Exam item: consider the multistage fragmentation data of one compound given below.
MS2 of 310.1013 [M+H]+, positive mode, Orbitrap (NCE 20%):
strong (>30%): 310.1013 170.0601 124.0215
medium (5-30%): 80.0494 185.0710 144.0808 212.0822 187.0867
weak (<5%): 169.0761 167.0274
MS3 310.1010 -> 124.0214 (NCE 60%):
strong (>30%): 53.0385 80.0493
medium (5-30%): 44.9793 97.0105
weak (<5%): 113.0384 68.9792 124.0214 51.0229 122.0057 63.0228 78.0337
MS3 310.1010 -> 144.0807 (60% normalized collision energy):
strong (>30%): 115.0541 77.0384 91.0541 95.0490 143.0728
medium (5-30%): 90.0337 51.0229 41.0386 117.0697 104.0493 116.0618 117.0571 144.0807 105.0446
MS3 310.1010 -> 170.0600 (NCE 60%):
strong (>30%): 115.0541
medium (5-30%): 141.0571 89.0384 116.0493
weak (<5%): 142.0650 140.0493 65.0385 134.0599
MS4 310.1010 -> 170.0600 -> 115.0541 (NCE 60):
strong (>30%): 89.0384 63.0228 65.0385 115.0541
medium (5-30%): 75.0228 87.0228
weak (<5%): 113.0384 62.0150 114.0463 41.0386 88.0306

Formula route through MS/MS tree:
C17H16N3OS+ -(C11H10N2O)-> C6H6NS+
C17H16N3OS+ -(C7H6N2OS)-> C10H10N+
C17H16N3OS+ -(C6H8N2S)-> C11H8NO+ -(C2HNO)-> C9H7+
Anyone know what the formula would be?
C17H15N3OS
In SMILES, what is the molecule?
Cc1ccsc1C=NNC(=O)c1ccc(-n2cccc2)cc1
Best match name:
N'-[(3-methyl-2-thienyl)methylene]-4-(1H-pyrrol-1-yl)benzohydrazide
